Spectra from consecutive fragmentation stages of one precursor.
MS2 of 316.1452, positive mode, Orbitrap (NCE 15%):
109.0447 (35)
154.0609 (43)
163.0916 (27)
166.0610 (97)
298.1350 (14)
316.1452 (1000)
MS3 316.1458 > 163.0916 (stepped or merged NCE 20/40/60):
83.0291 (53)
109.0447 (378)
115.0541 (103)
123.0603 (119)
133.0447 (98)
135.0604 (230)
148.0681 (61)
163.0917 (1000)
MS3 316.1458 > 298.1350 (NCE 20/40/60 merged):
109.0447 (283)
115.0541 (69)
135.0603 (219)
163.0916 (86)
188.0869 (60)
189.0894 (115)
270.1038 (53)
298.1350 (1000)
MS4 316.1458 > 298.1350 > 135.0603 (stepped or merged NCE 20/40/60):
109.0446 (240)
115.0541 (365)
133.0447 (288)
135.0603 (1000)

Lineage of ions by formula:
C17H19FN3O2+ -(C6H7N3O2)-> C11H12F+
C17H19FN3O2+ -(H2O)-> C17H17FN3O+ -(C8H9N3O)-> C9H8F+
Q: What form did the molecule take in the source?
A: [M+H]+
Q: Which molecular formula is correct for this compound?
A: C17H18FN3O2
Q: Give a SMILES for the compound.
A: COc1cc(C(=O)N2CCCC2Cc2ccc(F)cc2)ncn1
